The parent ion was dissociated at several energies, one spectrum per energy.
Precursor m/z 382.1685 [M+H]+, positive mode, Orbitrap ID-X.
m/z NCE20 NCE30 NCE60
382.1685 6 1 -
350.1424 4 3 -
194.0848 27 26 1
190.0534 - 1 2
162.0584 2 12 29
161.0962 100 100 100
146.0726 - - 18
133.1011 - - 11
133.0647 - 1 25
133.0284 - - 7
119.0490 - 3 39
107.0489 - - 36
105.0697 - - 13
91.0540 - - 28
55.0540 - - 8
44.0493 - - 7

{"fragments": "194.0848 C7H16NO3S+; 162.0584 C6H12NO2S+; 161.0962 C11H13O+; 146.0726 C10H10O+; 133.1011 C10H13+; 133.0647 C9H9O+; 119.0490 C8H7O+; 107.0489 C7H7O+", "formula": "C19H27NO5S", "smiles": "COCCN(C(=O)C1CC(C)(C)Oc2ccccc21)C1CCS(=O)(=O)C1"}
